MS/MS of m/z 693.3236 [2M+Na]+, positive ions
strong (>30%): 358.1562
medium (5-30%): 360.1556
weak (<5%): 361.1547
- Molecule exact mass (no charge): 335.1667
- Suggest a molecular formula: C17H25N3O2S
- Instrument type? Bruker timsTOF Pro 2
- Collision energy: 40 eV
- CCS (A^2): 255.6
